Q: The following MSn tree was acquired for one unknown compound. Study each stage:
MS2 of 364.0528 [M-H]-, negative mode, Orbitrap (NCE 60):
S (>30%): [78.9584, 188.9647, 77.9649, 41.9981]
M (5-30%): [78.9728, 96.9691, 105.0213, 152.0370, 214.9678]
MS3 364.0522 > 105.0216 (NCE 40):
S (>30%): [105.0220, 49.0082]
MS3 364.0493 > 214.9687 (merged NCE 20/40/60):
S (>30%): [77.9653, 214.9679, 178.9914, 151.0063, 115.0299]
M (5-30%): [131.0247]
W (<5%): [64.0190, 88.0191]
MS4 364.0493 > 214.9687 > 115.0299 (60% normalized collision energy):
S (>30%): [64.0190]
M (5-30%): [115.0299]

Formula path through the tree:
C16H15ClN3O3S- -(C9H11NO)-> C7H4ClN2O2S- -(ClHO2S)-> C7H3N2-
formula: C16H16ClN3O3S
class: Benzenoids > Benzene and substituted derivatives > Benzenesulfonamides
name: Indapamide
smiles: CC1Cc2ccccc2N1NC(=O)c1ccc(Cl)c(S(N)(=O)=O)c1
